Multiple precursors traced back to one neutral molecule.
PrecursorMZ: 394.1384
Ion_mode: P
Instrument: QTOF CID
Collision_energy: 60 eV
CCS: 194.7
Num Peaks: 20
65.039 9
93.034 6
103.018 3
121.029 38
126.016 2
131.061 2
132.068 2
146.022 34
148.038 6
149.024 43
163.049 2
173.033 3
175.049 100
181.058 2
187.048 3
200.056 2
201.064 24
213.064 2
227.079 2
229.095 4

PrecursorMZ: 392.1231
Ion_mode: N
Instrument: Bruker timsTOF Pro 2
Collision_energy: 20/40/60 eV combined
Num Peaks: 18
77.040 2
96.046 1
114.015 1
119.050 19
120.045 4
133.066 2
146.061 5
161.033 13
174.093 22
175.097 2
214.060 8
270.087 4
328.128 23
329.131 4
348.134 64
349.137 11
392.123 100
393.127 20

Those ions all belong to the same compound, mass 393.1311 from 394.1384 as [M+H]+; 393.1304 from 392.1231 as [M-H]-.
What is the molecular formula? C19H18F3N3O3
Main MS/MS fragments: from the [M+H]+ precursor, 201.064 C9H8F3N2+; 175.049 C7H6F3N2+; 149.024 C8H5O3+; 146.022 C6H3F3N+; 65.039 C5H5+
Annotated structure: O=C(O)c1ccc(C(=O)NC2CCN(c3ccc(C(F)(F)F)cn3)CC2)cc1
